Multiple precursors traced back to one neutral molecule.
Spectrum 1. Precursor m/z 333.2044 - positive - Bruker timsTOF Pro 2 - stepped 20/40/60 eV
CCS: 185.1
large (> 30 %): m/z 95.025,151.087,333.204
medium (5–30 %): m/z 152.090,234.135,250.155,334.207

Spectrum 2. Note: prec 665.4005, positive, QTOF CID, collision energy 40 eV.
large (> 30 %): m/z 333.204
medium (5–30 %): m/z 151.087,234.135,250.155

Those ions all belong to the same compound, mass 332.1971 from 333.2044 as [M+H]+; 332.1966 from 665.4005 as [2M+H]+.
{"formula": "C16H24N6O2", "fragments": "from the [2M+H]+ precursor, 333.204 C16H25N6O2+, 250.155 C13H20N3O2+, 151.087 C8H11N2O+", "smiles": "O=C(c1cnn(CC(C)C)c1)N1CC(OC)CC1c1nncn1C", "name": "3-[(2S,4R)-4-methoxy-1-[1-(2-methylpropyl)-1H-pyrazole-4-carbonyl]pyrrolidin-2-yl]-4-methyl-4H-1,2,4-triazole"}
